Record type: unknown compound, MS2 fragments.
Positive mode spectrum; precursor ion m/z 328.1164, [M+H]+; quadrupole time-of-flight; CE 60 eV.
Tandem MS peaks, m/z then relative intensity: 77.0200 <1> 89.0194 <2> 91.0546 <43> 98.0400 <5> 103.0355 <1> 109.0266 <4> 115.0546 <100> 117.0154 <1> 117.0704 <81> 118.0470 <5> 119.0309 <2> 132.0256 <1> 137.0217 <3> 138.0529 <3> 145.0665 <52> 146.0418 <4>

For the [M+H]+ case the neutral comes to 328.1164 - 1.0073 = 327.1091 Da.
How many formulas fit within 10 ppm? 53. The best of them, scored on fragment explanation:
C11H14FN7O4 0.0 ppm, 99%
C16H16F3NO3 +2.7 ppm, 100%
C12H15F2N7S +4.1 ppm, 100%
C10H17F3N5O2P +5.9 ppm, 100%
C19H15F2NO2 +6.2 ppm, 99%
Both C16H16F3NO3 and C12H15F2N7S account for the product ions equally. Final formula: C16H16F3NO3 (+2.7 ppm, RDBE 8).
How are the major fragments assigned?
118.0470 C5H6F2N+, loss of C11H11FO3
117.0704 C9H9+, loss of C7H8F3NO3
115.0546 C9H7+, loss of C7H10F3NO3
109.0266 C4H4F3+, loss of C12H13NO3
91.0546 C7H7+, loss of C9H10F3NO3; benzyl/tropylium
Fragments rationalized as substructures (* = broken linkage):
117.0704 *c1ccc2c(c1)CCC2
115.0546 *c1ccc2c(c1)CCC2
In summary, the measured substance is O=C(c1ccc2c(c1)CCC2)N1CCC(C(=O)O)(C(F)(F)F)C1, of composition C16H16F3NO3.
Exact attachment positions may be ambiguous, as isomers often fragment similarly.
